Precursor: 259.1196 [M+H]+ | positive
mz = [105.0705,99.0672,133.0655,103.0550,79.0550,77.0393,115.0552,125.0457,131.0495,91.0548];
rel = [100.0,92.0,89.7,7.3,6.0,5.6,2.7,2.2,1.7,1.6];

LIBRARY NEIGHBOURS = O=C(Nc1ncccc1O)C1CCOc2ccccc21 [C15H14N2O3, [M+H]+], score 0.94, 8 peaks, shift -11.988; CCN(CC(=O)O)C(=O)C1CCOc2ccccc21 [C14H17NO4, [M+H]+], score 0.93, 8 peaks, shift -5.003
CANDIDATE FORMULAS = C10H15FN4O3 (-1.9 ppm), C13H14N4O2 (+2.5 ppm), C7H16F2N4O4 (-6.3 ppm); 16 CHNOPSFCl formulas within 10 ppm
FORMULA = C13H14N4O2
DIAGNOSTIC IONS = 77.0393 = phenyl
SMILES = Cn1ncnc1NC(=O)C1CCOc2ccccc21
INSTRUMENT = Bruker timsTOF Pro 2
COLLISION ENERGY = 40 eV
CCS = 154.0
